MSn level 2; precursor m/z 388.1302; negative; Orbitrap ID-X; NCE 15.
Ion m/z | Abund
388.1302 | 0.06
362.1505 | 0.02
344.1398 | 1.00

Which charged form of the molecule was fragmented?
[M-H]-
Neutral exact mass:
389.1376
Candidate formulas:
C22H19N3O4 (-0.2 ppm), C15H33ClNO2PS2 (-1.1 ppm), C9H21ClF5N7O2 (+2.4 ppm), C16H25Cl2N5O2 (-2.7 ppm), C22H22ClF2NO (+4.3 ppm); 62 CHNOPSFCl formulas within 5 ppm
What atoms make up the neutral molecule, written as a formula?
C22H19N3O4
Neutral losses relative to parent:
CO2 (carbon dioxide) to 344.1398
Deduced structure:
CCOc1ccc(-c2[nH]nc3nc(-c4cccc(OC)c4)cc(C(=O)O)c23)cc1
